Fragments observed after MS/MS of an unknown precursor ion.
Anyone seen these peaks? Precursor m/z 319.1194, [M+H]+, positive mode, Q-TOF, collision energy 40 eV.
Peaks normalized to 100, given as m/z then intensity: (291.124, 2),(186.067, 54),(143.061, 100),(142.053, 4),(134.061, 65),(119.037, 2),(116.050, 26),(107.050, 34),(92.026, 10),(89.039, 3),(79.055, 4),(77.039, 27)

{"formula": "C18H14N4O2", "groups": "methoxy, benzene ring, pyrimidine", "smiles": "c1(-c2ccc(OC)cc2)nn2cnc3c(C)cccc3c2nc1=O", "name": "3-(4-methoxyphenyl)-8-methyl-2H-[1,2,4]triazino[2,3-c]quinazolin-2-one"}
